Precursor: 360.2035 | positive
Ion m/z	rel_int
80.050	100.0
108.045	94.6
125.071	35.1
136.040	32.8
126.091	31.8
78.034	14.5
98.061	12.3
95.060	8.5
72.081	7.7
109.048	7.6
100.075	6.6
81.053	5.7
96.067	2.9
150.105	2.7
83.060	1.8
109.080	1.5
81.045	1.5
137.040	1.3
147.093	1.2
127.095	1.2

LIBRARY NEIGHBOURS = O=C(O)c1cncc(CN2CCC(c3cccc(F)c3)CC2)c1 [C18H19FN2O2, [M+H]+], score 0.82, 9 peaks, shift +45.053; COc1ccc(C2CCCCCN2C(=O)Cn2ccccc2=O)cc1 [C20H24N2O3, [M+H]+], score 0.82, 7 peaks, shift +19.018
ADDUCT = [M+H]+
FORMULA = C18H25N5O3
FRAGMENTS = 136.040 C7H6NO2+, 126.091 C7H12NO+, 125.071 C6H9N2O+, 108.045 C6H6NO+, 98.061 C5H8NO+, 95.060 C5H7N2+, 80.050 C5H6N+, 78.034 C5H4N+
DIAGNOSTIC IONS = 100.075 = methylene-morpholinium
SMILES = CCN1CCOC(CNC(=O)Cn2ccccc2=O)C1c1ccnn1C
INSTRUMENT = Bruker timsTOF Pro 2
COLLISION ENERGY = 60 eV
CCS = 176.5
